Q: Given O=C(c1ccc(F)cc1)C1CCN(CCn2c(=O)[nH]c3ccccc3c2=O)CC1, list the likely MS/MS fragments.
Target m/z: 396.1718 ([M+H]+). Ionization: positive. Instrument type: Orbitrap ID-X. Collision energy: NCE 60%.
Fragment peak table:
high (over 30%): 146.0236 189.0661. low (up to 5%): 145.0397.
